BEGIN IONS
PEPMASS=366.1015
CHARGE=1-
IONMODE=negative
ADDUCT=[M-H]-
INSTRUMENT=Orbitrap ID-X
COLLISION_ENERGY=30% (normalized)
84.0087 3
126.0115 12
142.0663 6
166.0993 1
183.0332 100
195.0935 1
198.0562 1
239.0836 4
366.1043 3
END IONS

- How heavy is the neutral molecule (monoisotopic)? 367.1088
- Which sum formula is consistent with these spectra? C20H18ClN3O2
- For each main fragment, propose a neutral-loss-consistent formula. 183.0332 C8H8ClN2O-; 142.0663 C10H8N-; 126.0115 C6H5ClN-; 84.0087 C3H2NO2-
- Count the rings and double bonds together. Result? 13
- Structural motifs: amide, benzene ring, pyridine, aryl chloride
- Give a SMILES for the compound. O=C(CCc1ccc2ccccc2n1)NCC(=O)Nc1ccc(Cl)cc1
